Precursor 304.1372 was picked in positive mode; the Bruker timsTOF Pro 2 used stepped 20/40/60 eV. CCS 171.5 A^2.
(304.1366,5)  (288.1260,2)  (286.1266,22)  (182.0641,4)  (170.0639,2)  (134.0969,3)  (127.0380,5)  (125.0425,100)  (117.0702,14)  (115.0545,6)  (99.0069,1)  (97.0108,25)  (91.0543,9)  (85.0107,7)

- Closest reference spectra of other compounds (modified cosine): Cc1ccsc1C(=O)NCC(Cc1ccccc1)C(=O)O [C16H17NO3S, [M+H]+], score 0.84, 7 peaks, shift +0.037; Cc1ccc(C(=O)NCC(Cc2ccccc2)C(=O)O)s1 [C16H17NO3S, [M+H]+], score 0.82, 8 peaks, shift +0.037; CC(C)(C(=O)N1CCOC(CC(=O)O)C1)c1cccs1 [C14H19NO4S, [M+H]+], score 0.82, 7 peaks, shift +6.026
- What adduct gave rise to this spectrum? [M+H]+
- Candidate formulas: C8H23FN5O2PS (+1.7 ppm), C11H20F3NO5 (+1.9 ppm), C17H21NO2S (+2.1 ppm), C12H19F2N5S (-9.9 ppm), C10H22FNO8 (-10.0 ppm); 33 CHNOPSFCl formulas within 10 ppm
- Determine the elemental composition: C17H21NO2S
- For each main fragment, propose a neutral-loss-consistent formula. 286.1266 C17H20NOS+; 125.0425 C7H9S+; 117.0702 C9H9+; 91.0543 C7H7+; 85.0107 C4H5S+
- Structure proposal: c1ccc(CC(O)CNC(=O)C(C)(C)c2cccs2)cc1
